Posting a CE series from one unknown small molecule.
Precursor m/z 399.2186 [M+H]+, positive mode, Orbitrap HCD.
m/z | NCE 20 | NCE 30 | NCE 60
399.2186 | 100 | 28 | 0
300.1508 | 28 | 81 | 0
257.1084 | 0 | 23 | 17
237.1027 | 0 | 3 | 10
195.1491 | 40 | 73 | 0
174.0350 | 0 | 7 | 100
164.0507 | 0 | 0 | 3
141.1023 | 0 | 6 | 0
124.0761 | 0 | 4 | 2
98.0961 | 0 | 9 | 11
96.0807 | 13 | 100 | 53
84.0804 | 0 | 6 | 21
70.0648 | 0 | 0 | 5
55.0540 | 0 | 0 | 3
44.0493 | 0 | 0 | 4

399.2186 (C22H28FN4O2+) dominates at low energy and 174.0350 (C10H5FNO+) at high energy.
1. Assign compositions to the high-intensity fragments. 300.1508 C17H19FN3O+; 257.1084 C15H14FN2O+; 195.1491 C11H19N2O+; 174.0350 C10H5FNO+; 98.0961 C6H12N+; 96.0807 C6H10N+; 84.0804 C5H10N+
2. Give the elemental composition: C22H27FN4O2
3. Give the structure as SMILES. CN(C(=O)c1cc2cccnc2cc1F)C1CCN(CC(=O)N2CCCC2)CC1
4. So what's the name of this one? 7-fluoro-N-methyl-N-{1-[2-oxo-2-(pyrrolidin-1-yl)ethyl]piperidin-4-yl}quinoline-6-carboxamide
